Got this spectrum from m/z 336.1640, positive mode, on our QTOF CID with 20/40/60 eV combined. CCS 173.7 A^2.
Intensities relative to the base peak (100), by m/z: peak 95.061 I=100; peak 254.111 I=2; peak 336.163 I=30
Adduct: [M+H]+
Neutral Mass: 335.1558
Formula: C16H19F2N5O
Precursor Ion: C16H20F2N5O+
Smiles: Cn1nccc1CN1CC(F)CC1CNC(=O)c1ccncc1F
